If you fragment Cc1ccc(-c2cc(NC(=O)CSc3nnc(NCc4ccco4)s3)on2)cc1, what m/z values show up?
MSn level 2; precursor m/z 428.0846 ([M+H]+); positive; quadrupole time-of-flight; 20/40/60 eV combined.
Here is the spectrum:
data = {254.0068: 100, 81.0344: (51, "C5H5O+"), 158.0612: (30, "C10H8NO+"), 271.0329: 18, 175.0876: (18, "C10H11N2O+"), 130.0662: (11, "C9H8N+"), 91.0552: (6, "C7H7+"), 238.0873: 4}
